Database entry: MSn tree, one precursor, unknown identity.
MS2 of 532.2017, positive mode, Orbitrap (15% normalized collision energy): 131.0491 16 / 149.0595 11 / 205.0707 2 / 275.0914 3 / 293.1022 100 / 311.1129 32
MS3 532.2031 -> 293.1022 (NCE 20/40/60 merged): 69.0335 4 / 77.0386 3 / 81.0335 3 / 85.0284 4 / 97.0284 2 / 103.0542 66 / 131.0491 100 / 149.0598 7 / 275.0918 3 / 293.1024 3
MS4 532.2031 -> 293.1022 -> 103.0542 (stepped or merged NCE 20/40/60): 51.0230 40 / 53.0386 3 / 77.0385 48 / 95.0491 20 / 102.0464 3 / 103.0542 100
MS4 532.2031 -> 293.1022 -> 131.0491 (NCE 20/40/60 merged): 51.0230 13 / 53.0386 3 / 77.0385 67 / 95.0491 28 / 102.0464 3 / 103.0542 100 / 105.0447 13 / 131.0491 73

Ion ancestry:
C23H34NO13+ -(C8H17NO7)-> C15H17O6+ -(C7H10O6)-> C8H7+
C23H34NO13+ -(C8H17NO7)-> C15H17O6+ -(C6H10O5)-> C9H7O+
Adduct: [M+NH4]+
Predicted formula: C23H30O13
Into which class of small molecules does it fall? Cinnamic acid esters
Any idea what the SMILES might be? CC(=O)OC1C(CO)OC(CO)(OC2OC(COC(=O)C=Cc3ccccc3)C(O)C(O)C2O)C1O
